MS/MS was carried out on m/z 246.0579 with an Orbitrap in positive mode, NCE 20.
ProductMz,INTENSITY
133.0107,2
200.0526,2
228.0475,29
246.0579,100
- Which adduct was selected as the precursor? [M+H]+
- Candidate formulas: C13H11NO2S (-1.7 ppm), C11H5F2N5 (-2.8 ppm), C6H8FN7OS (+4.6 ppm); 11 CHNOPSFCl formulas within 5 ppm
- Formula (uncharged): C13H11NO2S
- Precursor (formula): C13H12NO2S+
- What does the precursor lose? H2O (water) to 228.0475
- Any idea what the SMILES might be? O=C(O)c1sc(C2CC2)nc1-c1ccccc1
